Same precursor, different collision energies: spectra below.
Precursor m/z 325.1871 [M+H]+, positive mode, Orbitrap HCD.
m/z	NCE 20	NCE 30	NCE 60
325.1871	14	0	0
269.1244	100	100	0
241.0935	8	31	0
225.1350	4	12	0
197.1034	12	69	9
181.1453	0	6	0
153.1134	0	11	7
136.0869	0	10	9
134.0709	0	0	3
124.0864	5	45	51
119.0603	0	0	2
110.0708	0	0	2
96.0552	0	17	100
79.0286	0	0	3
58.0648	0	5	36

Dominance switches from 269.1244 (C11H17N4O4+) to 96.0552 (C4H6N3+) across the collision energy range.
Give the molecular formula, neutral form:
C15H24N4O4
Molecular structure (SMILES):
CCOC(=O)n1nc(N)c2c1C(C)(C)N(C(=O)OC(C)(C)C)C2
